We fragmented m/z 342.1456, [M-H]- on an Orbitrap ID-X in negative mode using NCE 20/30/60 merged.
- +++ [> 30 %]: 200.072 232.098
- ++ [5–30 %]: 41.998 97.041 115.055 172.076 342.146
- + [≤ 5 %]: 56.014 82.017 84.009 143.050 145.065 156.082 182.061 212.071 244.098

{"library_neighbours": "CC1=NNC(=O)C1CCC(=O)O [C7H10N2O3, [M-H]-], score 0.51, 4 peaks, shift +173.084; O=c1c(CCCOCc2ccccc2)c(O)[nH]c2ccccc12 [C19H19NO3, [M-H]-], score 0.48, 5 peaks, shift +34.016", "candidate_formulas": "C15H25ClF3NO2 (+0.8 ppm), C18H21N3O4 (-1.0 ppm), C11H21N9O2S (-3.0 ppm), C12H27Cl2N5O2 (-3.8 ppm); 26 CHNOPSFCl formulas within 5 ppm", "formula": "C18H21N3O4", "diagnostic_ions": "41.998 = cyanate", "rdbe": "10", "groups": "ester, amide, methoxy, benzene ring, pyrazole", "smiles": "COC(=O)C(Cc1c[nH]n(C)c1=O)NC(=O)C1Cc2ccccc2C1"}
